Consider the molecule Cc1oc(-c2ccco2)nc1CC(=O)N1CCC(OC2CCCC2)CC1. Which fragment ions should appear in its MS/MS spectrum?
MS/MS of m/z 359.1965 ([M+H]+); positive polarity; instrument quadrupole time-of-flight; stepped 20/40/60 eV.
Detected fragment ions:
359.198	100.0
291.135	16.9
273.125	29.9
219.077	2.5
208.061	4.0
190.051	26.6
162.056	32.9
95.014	5.9
94.030	9.6
84.082	11.2
CCS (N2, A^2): 194.4
